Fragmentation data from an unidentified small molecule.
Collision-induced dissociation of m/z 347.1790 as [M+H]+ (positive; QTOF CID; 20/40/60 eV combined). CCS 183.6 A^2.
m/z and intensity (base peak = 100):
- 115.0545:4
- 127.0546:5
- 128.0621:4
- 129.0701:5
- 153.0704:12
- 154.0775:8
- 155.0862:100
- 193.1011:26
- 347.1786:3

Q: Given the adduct [M+H]+, what is the neutral mass? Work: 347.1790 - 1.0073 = 346.1717 Da.
Taking C19H26N2O2S from the 56 candidates at 10 ppm (+0.6 ppm error, RDBE 8).
Assign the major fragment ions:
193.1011 C15H13+, loss of C4H14N2O2S
155.0862 C12H11+, loss of C7H16N2O2S
154.0775 C12H10+, loss of C7H17N2O2S
153.0704 C12H9+, loss of C7H18N2O2S
129.0701 C10H9+, loss of C9H18N2O2S
128.0621 C10H8+, loss of C9H19N2O2S
127.0546 C10H7+, loss of C9H20N2O2S
Fragment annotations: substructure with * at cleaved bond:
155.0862 *C(C)c1ccc2ccccc2c1
154.0775 *C(C)c1ccc2ccccc2c1
153.0704 *C(C)c1ccc2ccccc2c1
129.0701 *c1ccc2ccccc2c1
Answer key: N-({1-[1-(naphthalen-2-yl)ethyl]piperidin-3-yl}methyl)methanesulfonamide (C19H26N2O2S); SMILES c1cccc2ccc(C(C)N3CCCC(CNS(C)(=O)=O)C3)cc12
